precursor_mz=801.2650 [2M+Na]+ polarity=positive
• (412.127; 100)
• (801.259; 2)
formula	C22H19N3O4
instrument	Bruker timsTOF Pro 2
collision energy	20 eV
ccs	271.3
